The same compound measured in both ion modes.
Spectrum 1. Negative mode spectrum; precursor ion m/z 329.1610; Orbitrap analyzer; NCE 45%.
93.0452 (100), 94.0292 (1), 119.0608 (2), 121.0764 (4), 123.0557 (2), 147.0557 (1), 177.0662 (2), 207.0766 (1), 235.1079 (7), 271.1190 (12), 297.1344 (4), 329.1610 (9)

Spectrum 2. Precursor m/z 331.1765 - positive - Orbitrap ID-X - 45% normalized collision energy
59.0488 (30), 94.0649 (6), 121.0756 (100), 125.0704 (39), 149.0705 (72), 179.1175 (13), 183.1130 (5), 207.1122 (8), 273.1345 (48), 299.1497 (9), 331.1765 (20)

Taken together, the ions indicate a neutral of 330.1683 from 329.1610 as [M-H]-; 330.1692 from 331.1765 as [M+H]+.
Formula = C17H22N4O3
Fragments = from the [M+H]+ precursor, 273.1345 C14H17N4O2+; 149.0705 C8H9N2O+; 125.0704 C6H9N2O+; 121.0756 C7H9N2+; 59.0488 C3H7O+
Smiles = COCCOc1cc(CNC(=O)C2CCc3nc[nH]c3C2)ccn1
